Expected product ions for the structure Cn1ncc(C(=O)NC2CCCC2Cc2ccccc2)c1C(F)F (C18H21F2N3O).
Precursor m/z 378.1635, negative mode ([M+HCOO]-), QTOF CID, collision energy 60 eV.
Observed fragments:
91.0299 [1.00]; 111.0366 [0.12]; 131.0429 [0.14]
CCS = 190.5
